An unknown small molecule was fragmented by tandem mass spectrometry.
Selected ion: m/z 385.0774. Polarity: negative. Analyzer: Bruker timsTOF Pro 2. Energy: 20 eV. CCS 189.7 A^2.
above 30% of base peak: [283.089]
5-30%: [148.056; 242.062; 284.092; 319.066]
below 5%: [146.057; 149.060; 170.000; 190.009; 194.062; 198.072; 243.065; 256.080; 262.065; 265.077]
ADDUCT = [M+HCOO]-
FRAGMENTS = 319.066 C16H13ClFN2O2-, 283.089 C16H12FN2O2-, 170.000 C7H5ClNO2-, 148.056 C9H7FN-
FORMULA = C16H15ClF2N2O2
RDBE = 9
GROUPS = amide; benzene ring; aryl fluoride; aryl chloride
SMILES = Cc1noc(Cl)c1CCC(=O)NC1CC1c1c(F)cccc1F
NAME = 3-(5-chloro-3-methyl-1,2-oxazol-4-yl)-N-[(1R,2S)-2-(2,6-difluorophenyl)cyclopropyl]propanamide
